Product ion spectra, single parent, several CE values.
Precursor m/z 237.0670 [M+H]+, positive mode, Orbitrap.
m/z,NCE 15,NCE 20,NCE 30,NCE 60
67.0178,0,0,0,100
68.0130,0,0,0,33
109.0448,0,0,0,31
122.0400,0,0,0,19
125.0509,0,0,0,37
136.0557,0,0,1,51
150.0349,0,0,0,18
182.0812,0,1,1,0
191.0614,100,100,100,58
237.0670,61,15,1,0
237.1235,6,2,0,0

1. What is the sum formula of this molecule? C11H9FN2O3
2. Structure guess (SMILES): O=C(O)Cc1cc(=O)n(-c2ccc(F)cc2)[nH]1
